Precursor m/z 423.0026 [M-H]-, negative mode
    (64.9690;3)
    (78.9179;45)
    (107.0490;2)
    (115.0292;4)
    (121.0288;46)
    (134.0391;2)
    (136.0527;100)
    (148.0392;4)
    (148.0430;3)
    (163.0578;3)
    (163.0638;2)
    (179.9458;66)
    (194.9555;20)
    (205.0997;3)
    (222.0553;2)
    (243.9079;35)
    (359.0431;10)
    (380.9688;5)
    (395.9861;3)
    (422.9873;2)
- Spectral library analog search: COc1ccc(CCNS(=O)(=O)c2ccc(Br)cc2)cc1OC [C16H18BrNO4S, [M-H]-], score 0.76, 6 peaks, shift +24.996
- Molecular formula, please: C17H17BrN2O4S
- What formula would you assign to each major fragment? 179.9458 C7H3BrN-, 136.0527 C8H8O2-, 121.0288 C7H5O2-
- Which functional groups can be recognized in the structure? methoxy, nitrile, sulfonamide, benzene ring, aryl bromide
- Proposed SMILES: COc1ccc(CCNS(=O)(=O)c2cccc(Br)c2C#N)cc1OC
- Instrument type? Bruker timsTOF Pro 2
- Collision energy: 40 eV
- Collision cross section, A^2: 198.6
